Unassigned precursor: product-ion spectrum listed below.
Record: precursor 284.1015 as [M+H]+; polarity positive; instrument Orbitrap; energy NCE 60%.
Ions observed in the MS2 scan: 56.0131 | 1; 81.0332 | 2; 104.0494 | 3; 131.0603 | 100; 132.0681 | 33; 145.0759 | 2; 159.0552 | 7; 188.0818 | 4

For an [M+H]+ ion, the uncharged species has mass 284.1015 - 1.0073 = 283.0942 Da.
Of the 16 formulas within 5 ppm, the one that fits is C13H12F3N3O (+3.5 ppm, RDBE 8).
Can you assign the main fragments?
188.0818 C10H10N3O+, loss of C3H3F3
159.0552 C9H7N2O+, loss of C4H6F3N
132.0681 C8H8N2+, loss of C5H5F3NO
131.0603 C8H7N2+, loss of C5H6F3NO
Product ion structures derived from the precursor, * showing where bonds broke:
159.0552 *C(=O)Cc1c[nH]c2ncccc12
132.0681 *Cc1c[nH]c2ncccc12
131.0603 *Cc1c[nH]c2ncccc12
Result: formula C13H12F3N3O, SMILES O=C(Cc1c[nH]c2ncccc12)N1CC(C(F)(F)F)C1
